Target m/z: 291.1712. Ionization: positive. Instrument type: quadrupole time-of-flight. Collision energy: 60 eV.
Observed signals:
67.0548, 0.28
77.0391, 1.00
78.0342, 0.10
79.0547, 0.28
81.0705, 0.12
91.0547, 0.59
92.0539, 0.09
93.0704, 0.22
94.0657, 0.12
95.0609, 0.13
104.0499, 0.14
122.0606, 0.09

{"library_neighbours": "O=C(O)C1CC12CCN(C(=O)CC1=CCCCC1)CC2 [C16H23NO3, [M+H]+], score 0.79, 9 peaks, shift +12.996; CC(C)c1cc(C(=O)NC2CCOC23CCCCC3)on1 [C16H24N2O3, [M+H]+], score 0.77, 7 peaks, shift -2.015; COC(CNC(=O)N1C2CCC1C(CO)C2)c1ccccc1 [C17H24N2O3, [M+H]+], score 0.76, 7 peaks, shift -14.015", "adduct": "[M+H]+", "formula": "C16H22N2O3", "fragments": "91.0547 C7H7+, 77.0391 C6H5+, 67.0548 C5H7+", "rdbe": "7", "smiles": "C1CCC12CCC(Cc1nc(C3CCOC3C=C)no1)O2"}
